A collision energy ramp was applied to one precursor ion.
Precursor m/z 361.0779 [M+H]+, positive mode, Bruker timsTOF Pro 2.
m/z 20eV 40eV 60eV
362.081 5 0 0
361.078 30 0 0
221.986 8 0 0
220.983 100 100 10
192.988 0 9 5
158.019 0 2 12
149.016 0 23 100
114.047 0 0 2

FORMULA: C18H17ClN2O2S
SMILES: O=C1CC2CCN(C(=O)c3csc(-c4ccc(Cl)cc4)c3)CC2N1
